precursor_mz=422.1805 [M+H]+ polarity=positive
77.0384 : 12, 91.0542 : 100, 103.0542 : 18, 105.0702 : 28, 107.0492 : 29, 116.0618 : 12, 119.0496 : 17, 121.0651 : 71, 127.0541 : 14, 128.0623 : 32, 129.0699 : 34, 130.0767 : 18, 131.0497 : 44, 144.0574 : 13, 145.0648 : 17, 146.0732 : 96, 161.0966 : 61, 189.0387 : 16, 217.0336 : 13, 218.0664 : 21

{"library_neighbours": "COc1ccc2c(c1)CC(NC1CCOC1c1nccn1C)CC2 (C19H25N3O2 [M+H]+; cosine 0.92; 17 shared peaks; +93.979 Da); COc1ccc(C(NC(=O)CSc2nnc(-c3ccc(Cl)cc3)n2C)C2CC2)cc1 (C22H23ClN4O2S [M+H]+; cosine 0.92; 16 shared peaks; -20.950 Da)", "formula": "C20H22F3N5O2", "fragments": "161.0966 C11H13O+; 121.0651 C8H9O+; 91.0542 C7H7+", "smiles": "CCOc1cc(CN2CCCC2c2cccc(OC)c2)nc2nc(C(F)(F)F)nn12", "instrument": "Bruker timsTOF Pro 2", "collision_energy": "60 eV", "ccs": "189.1"}
